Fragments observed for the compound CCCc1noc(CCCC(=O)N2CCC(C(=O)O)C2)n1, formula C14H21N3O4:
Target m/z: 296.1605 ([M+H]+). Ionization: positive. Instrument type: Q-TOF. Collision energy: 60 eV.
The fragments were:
68.0516(0.10) <C4H6N+> | 69.0090(0.11) <C2HN2O+> | 69.0354(0.03) <C4H5O+> | 70.0660(0.21) <C4H8N+> | 71.0611(0.04) <C3H7N2+> | 82.0296(0.03) <C4H4NO+> | 83.0625(0.05) <C4H7N2+> | 85.0772(1.00) <C4H9N2+> | 86.0597(0.10) <C4H8NO+> | 91.0561(0.05) | 96.0451(0.18) <C5H6NO+> | 98.0607(0.72) <C5H8NO+> | 111.0564(0.25) <C5H7N2O+> | 114.0567(0.06) <C5H8NO2+> | 116.0700(0.08) <C5H10NO2+> | 142.0511(0.07) <C6H8NO3+> | 184.0978(0.21) <C9H14NO3+>
CCS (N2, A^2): 170.0
